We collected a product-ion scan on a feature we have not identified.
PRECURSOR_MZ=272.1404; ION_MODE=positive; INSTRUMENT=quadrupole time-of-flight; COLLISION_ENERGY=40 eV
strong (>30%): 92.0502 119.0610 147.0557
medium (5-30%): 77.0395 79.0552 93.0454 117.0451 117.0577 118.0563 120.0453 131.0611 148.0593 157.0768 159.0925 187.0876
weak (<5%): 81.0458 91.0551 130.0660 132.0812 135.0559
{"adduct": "[M+H]+", "formula": "C15H17N3O2", "smiles": "C=CCN(CC=C)C(=O)Cn1ccc(-c2ccco2)n1"}
